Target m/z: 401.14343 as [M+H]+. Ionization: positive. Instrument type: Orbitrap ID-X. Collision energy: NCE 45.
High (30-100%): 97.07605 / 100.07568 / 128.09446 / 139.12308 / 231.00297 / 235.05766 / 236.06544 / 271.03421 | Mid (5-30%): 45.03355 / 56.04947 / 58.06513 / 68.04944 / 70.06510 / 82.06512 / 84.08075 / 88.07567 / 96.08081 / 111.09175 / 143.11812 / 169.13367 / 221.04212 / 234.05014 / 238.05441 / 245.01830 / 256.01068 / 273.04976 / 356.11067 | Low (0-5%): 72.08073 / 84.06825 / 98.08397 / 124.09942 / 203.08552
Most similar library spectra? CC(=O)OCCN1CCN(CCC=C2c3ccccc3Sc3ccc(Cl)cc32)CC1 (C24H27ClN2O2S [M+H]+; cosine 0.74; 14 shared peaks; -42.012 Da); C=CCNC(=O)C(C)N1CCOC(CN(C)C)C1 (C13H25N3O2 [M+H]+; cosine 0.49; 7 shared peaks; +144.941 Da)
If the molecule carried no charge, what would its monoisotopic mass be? 400.1376
Neutral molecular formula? C22H25ClN2OS
Ion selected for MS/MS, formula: C22H26ClN2OS+
Top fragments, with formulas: 271.03421 C16H12ClS+, 231.00297 C13H8ClS+, 100.07568 C5H10NO+
So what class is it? 1-benzothiopyrans
Substructures: alcohol; tertiary amine; benzene ring; piperazine; aryl chloride
Give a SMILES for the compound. OCCN1CCN(CCC=C2c3ccccc3Sc3ccc(Cl)cc32)CC1
Molecule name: Zuclopenthixol
